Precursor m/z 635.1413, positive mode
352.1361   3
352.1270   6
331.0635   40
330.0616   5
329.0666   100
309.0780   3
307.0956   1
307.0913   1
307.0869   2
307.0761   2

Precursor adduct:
[2M+Na]+
Predicted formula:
C15H15ClN2O3
Instrument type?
Bruker timsTOF Pro 2
Which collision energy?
20 eV
CCS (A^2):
255.0
